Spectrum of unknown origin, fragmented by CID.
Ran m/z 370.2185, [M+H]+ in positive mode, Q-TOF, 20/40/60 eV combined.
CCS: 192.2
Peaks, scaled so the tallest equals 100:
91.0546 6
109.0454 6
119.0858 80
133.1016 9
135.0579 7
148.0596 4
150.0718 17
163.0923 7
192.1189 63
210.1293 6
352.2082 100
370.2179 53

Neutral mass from [M+H]+: 370.2185 - 1.0073 = 369.2112 Da.
Mass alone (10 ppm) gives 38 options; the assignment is C23H28FNO2, error +2.2 ppm, RDBE 10.
Explained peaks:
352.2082 C23H27FNO+, loss of water (H2O)
192.1189 C12H15FN+, loss of C11H14O2
163.0923 C11H12F+, loss of C12H17NO2
150.0718 C9H9FN+, loss of C14H20O2
133.1016 C10H13+, loss of C13H16FNO2
119.0858 C9H11+, loss of C14H18FNO2
91.0546 C7H7+, loss of C16H22FNO2; benzyl/tropylium
Matched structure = 3-(2,4-dimethylphenyl)-1-{4-[(3-fluorophenyl)methyl]-4-hydroxypiperidin-1-yl}propan-1-one, C23H28FNO2, Cc1ccc(CCC(=O)N2CCC(O)(Cc3cccc(F)c3)CC2)c(C)c1
